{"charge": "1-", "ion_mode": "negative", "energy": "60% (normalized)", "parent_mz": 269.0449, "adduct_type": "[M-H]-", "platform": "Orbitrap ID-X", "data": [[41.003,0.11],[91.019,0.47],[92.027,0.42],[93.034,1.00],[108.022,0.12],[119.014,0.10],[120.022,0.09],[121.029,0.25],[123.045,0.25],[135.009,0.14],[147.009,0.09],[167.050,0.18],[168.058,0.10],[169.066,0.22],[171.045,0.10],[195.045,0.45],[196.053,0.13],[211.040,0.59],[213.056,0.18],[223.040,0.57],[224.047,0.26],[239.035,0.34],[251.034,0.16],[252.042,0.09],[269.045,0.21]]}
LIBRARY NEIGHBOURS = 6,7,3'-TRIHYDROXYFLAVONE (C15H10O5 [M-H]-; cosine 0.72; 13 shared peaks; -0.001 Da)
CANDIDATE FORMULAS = C9H3FN10 (-1.6 ppm), C15H10O5 (-2.4 ppm), C8H10N6O3S (-4.9 ppm); 18 CHNOPSFCl formulas within 5 ppm
FORMULA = C15H10O5
FRAGMENTS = 223.040 C14H7O3-; 93.034 C6H5O-; 91.019 C6H3O-
RDBE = 11
CLASS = Flavones
SMILES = O=c1c(O)c(-c2ccc(O)cc2)oc2cc(O)ccc12
NAME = 3,7,4'-Trihydroxyflavone
REPORTED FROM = Pterocarpus marsupium, Dorycnium pentaphyllum, Baptisia simplicifolia, Baptisia lecontei, among others
